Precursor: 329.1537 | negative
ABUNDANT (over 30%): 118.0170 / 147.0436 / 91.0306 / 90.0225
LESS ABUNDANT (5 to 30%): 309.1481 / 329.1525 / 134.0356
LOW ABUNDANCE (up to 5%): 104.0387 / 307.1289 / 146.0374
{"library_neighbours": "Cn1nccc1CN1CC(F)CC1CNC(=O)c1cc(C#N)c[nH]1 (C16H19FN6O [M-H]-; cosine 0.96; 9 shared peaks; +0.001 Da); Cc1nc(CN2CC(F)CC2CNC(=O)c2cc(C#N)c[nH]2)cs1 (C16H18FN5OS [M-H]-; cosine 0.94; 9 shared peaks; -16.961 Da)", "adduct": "[M-H]-", "neutral_mass": "330.1604", "formula": "C16H19FN6O", "precursor_ion": "C16H18FN6O-", "neutral_losses": "FH (hydrogen fluoride) to 309.1481", "smiles": "Cn1cc(CN2CC(F)CC2CNC(=O)c2cc(C#N)c[nH]2)cn1", "instrument": "Bruker timsTOF Pro 2", "collision_energy": "40 eV", "ccs": "176.7"}
